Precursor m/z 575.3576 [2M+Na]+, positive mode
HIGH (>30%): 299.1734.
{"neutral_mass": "276.1838", "formula": "C16H24N2O2", "precursor_ion": "C32H48N4NaO4+", "instrument": "Bruker timsTOF Pro 2", "collision_energy": "stepped 20/40/60 eV", "ccs": "245.4"}
